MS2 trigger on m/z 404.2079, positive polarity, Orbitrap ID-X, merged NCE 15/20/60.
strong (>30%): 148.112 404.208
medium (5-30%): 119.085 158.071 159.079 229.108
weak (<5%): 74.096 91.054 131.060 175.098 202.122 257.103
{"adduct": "[M+H]+", "formula": "C23H25N5O2", "smiles": "Cc1cc(C)c(N2CC(C(=O)NCc3ccnc(-n4ccnc4)c3)CC2=O)c(C)c1"}
